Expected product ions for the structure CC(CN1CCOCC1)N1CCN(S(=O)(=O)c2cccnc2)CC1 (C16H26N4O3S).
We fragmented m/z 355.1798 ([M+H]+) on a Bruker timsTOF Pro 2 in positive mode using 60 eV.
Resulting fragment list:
**Large (above 30% of base peak)** 84.081 [C5H10N+], 128.108 [C7H14NO+]
**Medium (5-30%)** 70.065 [C4H8N+], 72.081 [C4H10N+], 82.065 [C5H8N+], 83.060 [C4H7N2+], 86.060 [C4H8NO+], 97.077 [C5H9N2+], 98.097 [C6H12N+], 111.092 [C6H11N2+], 125.108 [C7H13N2+]
**Small (below 5%)** 68.049 [C4H6N+], 80.049 [C5H6N+], 96.081 [C6H10N+], 98.060 [C5H8NO+], 113.083, 123.092 [C7H11N2+], 126.092 [C7H12NO+]
